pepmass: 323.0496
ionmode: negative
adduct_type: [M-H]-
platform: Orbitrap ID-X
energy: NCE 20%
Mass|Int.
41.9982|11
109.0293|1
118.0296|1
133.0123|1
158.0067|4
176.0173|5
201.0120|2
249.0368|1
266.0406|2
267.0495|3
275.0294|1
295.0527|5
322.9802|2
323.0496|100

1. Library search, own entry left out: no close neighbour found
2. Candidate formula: C17H12N2O3S
3. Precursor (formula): C17H11N2O3S-
4. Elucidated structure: O=C(NN=Cc1ccc2c(c1)OCO2)c1csc2ccccc12
